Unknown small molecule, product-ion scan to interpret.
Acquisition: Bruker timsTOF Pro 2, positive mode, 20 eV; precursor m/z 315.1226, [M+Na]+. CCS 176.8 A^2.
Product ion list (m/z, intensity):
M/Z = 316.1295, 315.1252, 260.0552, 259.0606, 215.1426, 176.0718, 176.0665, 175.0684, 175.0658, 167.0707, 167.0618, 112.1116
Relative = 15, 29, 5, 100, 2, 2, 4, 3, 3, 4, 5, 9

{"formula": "C14H17FN4O2", "smiles": "CC(C)(C)n1ncn(CC(=O)Nc2ccccc2F)c1=O", "name": "2-(1-tert-butyl-5-oxo-4,5-dihydro-1H-1,2,4-triazol-4-yl)-N-(2-fluorophenyl)acetamide"}
